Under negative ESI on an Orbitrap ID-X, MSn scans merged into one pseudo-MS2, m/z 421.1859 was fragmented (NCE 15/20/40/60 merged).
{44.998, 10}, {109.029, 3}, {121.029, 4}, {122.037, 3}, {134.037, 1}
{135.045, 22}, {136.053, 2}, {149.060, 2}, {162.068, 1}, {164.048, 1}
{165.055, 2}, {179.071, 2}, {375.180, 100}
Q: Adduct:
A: [M+HCOO]-
Q: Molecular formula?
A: C21H28O6
Q: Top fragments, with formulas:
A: 375.180 C21H27O6-; 135.045 C8H7O2-; 121.029 C7H5O2-
Q: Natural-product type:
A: Shikimates and Phenylpropanoids / Diarylheptanoids
Q: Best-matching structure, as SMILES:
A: COc1cc(CCC(O)CC(O)CCc2ccc(O)c(OC)c2)ccc1O
Q: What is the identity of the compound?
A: 1,7-bis(4-hydroxy-3-methoxyphenyl)heptane-3,5-diol
